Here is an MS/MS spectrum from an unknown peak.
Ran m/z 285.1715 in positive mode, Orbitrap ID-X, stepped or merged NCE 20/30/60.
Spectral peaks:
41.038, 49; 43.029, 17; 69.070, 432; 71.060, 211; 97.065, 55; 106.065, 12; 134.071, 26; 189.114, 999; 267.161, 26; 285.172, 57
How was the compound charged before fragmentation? [M+H]+. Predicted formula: C16H20N4O. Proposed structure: CCc1nc(-c2ccccc2NC(=O)C2CCCC2)n[nH]1.
